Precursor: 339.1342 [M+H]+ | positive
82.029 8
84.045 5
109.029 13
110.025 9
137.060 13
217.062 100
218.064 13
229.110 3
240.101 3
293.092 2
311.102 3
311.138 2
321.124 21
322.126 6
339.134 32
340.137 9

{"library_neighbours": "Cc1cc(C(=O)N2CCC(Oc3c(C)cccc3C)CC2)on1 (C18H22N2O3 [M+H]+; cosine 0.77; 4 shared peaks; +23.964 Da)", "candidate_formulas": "C19H18N2O4 (+0.8 ppm), C20H14N6 (-3.2 ppm), C9H17ClF2N10 (-7.4 ppm), C7H15F5N8O2 (+9.2 ppm); 73 CHNOPSFCl formulas within 10 ppm", "formula": "C19H18N2O4", "smiles": "CCOc1ccc(Oc2ccccc2NC(=O)c2cc(C)no2)cc1", "instrument": "Bruker timsTOF Pro 2", "collision_energy": "20 eV", "ccs": "185.6"}
